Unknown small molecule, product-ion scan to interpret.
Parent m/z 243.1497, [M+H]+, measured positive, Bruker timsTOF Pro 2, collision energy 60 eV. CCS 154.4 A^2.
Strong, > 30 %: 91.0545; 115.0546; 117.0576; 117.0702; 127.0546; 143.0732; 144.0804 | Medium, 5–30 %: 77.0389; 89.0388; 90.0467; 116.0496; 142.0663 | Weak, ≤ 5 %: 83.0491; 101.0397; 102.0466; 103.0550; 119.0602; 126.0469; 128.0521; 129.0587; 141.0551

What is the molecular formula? C15H18N2O. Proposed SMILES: CC1CC1C(=O)NCCc1ccc2[nH]ccc2c1.
